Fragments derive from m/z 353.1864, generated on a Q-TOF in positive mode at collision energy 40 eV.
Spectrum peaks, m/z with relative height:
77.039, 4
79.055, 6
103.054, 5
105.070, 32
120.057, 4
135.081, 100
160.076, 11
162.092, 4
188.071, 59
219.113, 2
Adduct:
[M+H]+
Calc. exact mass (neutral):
352.1787
Which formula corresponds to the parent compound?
C21H24N2O3
Deduce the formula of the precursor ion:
C21H25N2O3+
Any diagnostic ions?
77.039 = phenyl
Give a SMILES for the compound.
COc1ccccc1C(C)N(C)C(=O)c1cccc(N2CCCC2=O)c1
